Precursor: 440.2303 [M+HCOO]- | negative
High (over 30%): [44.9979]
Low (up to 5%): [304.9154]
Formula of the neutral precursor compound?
C22H29N5O2
Precursor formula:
C23H30N5O4-
Structure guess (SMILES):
c1ccc2nc(N3CC4CN(C(=O)C5CCC(=O)NC5)CC4C3)n(C(C)C)c2c1
Instrument:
Orbitrap ID-X
Which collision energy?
NCE 20
